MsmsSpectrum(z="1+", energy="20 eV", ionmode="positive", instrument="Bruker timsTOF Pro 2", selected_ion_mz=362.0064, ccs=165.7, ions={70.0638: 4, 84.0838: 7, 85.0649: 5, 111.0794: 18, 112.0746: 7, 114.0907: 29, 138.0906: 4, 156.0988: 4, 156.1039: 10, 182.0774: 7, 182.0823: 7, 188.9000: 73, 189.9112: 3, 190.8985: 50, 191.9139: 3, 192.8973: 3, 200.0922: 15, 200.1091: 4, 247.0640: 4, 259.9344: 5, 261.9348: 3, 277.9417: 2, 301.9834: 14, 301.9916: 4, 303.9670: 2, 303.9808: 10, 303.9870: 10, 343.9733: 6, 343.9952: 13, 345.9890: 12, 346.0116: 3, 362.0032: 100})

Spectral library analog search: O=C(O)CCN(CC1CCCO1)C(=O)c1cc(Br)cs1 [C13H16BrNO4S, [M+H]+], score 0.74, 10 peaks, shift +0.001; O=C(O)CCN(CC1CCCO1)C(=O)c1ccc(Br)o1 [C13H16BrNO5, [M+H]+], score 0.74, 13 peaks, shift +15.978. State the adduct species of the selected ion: [M+H]+. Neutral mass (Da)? 360.9983. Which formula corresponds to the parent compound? C13H16BrNO4S. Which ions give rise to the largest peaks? 343.9952 C13H15BrNO3S+, 301.9834 C11H13BrNO2S+, 200.0922 C9H14NO4+, 188.9000 C5H2BrOS+, 156.1039 C8H14NO2+, 114.0907 C6H12NO+, 112.0746 C6H10NO+, 111.0794 C7H11O+. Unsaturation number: 6. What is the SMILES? O=C(O)CCN(CC1CCCO1)C(=O)c1sccc1Br.
